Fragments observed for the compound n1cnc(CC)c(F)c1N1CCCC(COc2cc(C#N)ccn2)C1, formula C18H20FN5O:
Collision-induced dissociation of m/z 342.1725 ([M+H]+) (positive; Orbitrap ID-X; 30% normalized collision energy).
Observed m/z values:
# 30-100%
222.140 / 168.093
# 5-30%
342.172 / 154.077
# 0-5%
81.070 / 182.096
